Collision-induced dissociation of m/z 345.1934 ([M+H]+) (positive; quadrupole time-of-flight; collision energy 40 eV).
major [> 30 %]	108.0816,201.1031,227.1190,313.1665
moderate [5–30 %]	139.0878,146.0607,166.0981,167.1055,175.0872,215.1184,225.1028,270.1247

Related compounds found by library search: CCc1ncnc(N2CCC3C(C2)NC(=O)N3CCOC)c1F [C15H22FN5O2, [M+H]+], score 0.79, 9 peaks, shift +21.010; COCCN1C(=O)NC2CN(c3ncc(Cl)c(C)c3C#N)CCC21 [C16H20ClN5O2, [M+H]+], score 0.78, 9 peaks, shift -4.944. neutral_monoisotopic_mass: 344.1848. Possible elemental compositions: C16H29N2O4P (-1.1 ppm), C11H30ClN6O2P (+1.4 ppm), C16H21FN8 (-3.5 ppm), C18H24N4O3 (+3.7 ppm), C18H32O2S2 (+5.1 ppm); 41 CHNOPSFCl formulas within 10 ppm. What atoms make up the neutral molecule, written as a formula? C18H24N4O3. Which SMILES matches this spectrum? COCCN1C(=O)NC2CN(CCOc3ccccc3C#N)CCC21.
